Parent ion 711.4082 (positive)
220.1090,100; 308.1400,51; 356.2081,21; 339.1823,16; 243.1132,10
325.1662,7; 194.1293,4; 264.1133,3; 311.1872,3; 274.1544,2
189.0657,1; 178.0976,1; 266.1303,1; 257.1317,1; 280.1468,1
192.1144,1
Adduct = [2M+H]+
Neutral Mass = 355.2008
Formula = C19H25N5O2
Fragments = 356.2081 C19H26N5O2+; 339.1823 C19H23N4O2+; 308.1400 C18H18N3O2+; 243.1132 C14H15N2O2+; 220.1090 C11H14N3O2+
Smiles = Cc1cc(CN)cc(NC(=O)C2CCC(=O)N(C)C2c2cnn(C)c2)c1
Instrument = Bruker timsTOF Pro 2
Collision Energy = 40 eV
Ccs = 267.6
